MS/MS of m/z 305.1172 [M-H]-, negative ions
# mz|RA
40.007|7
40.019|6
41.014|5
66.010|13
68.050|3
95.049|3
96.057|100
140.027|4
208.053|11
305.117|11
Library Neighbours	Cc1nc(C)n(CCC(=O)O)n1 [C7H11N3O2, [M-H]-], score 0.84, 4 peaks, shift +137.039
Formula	C15H19ClN4O
Fragments	208.053 C11H11ClNO-; 140.027 C7H7ClN-; 96.057 C4H6N3-; 95.049 C4H5N3-; 40.019 C2H2N-
Smiles	Cc1nc(C)n(C(C)CC(=O)Nc2cc(Cl)ccc2C)n1
Instrument	Orbitrap ID-X, MSn scans merged into one pseudo-MS2
Collision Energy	stepped or merged NCE 20/30/40/60
